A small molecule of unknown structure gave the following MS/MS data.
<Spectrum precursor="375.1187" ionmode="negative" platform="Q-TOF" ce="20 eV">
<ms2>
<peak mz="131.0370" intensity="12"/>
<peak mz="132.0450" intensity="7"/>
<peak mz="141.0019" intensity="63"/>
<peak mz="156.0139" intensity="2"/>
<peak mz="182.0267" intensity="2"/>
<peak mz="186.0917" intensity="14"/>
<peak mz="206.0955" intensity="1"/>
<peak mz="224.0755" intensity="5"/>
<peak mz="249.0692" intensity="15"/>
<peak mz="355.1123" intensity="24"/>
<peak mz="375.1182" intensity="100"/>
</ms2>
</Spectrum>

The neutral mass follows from [M-H]- as 375.1187 + 1.0073 = 376.1260 Da.
Accurate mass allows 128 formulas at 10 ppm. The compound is C19H21FN2O3S (+0.8 ppm, 10 rings plus double bonds).
Candidate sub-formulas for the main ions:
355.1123 C19H19N2O3S-, loss of hydrogen fluoride (FH)
224.0755 C11H14NO2S-, loss of C8H6FNO
186.0917 C12H12NO-, loss of C7H8FNO2S
141.0019 C6H5O2S-, loss of C13H15FN2O
132.0450 C8H6NO-, loss of C11H14FNO2S
131.0370 C8H5NO-, loss of C11H15FNO2S
Product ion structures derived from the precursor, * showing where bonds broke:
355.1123 *c1ccccc1CNC(=O)C1CCCN(S(=O)(=O)c2ccccc2)C1
224.0755 *C1CCCN(S(=O)(=O)c2ccccc2)C1
141.0019 *S(=O)(=O)c1ccccc1
132.0450 *C(=O)NCc1ccccc1*
Formula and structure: C19H21FN2O3S; O=C(NCc1ccccc1F)C1CCCN(S(=O)(=O)c2ccccc2)C1
